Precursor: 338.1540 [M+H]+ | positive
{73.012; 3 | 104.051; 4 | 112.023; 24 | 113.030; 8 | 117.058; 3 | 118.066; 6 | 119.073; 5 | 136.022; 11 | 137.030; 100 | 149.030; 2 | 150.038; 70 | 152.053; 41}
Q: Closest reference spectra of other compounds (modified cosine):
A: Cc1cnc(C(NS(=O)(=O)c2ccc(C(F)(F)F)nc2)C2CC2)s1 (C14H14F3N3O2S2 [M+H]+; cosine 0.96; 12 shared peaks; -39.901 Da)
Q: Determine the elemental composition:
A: C16H23N3O3S
Q: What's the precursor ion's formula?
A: C16H24N3O3S+
Q: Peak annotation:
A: 152.053 C8H10NS+; 150.038 C8H8NS+; 137.030 C7H7NS+; 136.022 C7H6NS+; 119.073 C8H9N+; 118.066 C8H8N+; 113.030 C5H7NS+; 112.023 C5H6NS+
Q: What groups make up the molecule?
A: amide; methoxy; carbamate; piperidine; thiazole
Q: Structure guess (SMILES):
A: COC(=O)N1CCCC(C(=O)NC(c2ncc(C)s2)C2CC2)C1
Q: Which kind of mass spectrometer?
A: Bruker timsTOF Pro 2
Q: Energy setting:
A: 60 eV
Q: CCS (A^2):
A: 174.9
